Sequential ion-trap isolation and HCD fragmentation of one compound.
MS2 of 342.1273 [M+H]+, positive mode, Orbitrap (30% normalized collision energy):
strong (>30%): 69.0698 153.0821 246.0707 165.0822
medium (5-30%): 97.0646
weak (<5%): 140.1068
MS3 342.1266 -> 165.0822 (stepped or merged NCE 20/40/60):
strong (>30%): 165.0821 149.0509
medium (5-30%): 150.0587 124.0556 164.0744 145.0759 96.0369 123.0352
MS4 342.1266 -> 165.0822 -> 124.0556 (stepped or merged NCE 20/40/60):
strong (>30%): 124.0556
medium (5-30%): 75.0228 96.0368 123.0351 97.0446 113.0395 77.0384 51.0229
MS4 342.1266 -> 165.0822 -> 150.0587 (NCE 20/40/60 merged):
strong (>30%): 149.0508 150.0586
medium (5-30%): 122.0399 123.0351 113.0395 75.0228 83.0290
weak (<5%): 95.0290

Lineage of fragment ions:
C15H21FN3O3S+ -(C6H11NO3S)-> C9H10FN2+ -(C2H3N)-> C7H7FN+
C15H21FN3O3S+ -(C6H11NO3S)-> C9H10FN2+ -(CH3)-> C8H7FN2+
Q: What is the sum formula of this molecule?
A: C15H20FN3O3S
Q: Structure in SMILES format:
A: CN1c2ccc(F)cc2N(CCNC(=O)C2CCCC2)S1(=O)=O
